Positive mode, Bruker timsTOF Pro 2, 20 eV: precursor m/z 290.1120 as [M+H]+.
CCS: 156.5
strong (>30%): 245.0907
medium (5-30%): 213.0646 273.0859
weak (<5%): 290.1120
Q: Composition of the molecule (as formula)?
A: C12H14F3N3O2
Q: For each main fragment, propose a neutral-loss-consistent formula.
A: 273.0859 C12H12F3N2O2+, 245.0907 C11H12F3N2O+, 213.0646 C10H8F3N2+
Q: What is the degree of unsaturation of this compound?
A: 6
Q: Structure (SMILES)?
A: COC1CC(C(N)=O)N(c2ccc(C(F)(F)F)cn2)C1
